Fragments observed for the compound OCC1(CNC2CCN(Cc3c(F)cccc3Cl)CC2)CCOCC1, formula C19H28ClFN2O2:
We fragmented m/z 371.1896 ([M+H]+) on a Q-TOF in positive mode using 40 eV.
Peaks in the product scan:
143.0061 96 = C7H5ClF+; 172.0328 8 = C8H8ClFN+; 172.1340 7 = C9H18NO2+; 226.0798 100 = C12H14ClFN+; 371.1898 6 = C19H29ClFN2O2+
CCS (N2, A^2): 181.8
